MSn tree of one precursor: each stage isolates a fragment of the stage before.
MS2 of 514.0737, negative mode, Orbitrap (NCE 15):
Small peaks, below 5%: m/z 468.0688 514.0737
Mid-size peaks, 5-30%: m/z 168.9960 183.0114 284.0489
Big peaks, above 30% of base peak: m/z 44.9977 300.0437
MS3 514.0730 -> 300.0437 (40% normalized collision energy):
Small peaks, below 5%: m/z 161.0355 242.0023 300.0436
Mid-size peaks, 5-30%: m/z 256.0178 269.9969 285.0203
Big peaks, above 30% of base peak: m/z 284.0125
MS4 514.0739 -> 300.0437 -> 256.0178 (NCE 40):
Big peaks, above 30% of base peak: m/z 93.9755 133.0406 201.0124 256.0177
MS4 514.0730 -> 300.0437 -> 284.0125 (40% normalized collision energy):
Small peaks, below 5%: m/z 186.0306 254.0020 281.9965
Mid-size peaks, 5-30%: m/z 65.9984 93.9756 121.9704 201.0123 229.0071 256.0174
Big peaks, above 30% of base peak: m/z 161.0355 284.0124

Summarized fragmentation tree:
C23H20N3O7S2- -(C9H10O4S)-> C14H10N3O3S- -(C2H4O)-> C12H6N3O2S-
C23H20N3O7S2- -(C9H10O4S)-> C14H10N3O3S- -(CH4)-> C13H6N3O3S-
Q: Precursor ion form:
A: [M+HCOO]-
Q: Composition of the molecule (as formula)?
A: C22H19N3O5S2
Q: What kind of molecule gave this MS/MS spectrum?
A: Organoheterocyclic compounds / Benzimidazoles
Q: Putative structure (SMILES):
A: COc1cc2ncn(-c3cc(OCc4ccccc4S(C)(=O)=O)c(C#N)s3)c2cc1OC
